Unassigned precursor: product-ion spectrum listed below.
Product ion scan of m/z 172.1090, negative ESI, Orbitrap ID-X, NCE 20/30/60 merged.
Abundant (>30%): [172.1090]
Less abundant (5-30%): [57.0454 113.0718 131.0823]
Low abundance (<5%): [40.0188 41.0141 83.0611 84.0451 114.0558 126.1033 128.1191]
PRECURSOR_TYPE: [M-H]-. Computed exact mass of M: 173.1164. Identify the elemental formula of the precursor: C7H14N3O2-. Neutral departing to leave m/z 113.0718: C2H5NO. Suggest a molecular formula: C7H15N3O2. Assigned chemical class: Amino acids, peptides, and analogues. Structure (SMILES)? CC(N)=NCCCC(N)C(=O)O. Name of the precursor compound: N5-(1-Iminoethyl)ornithine.
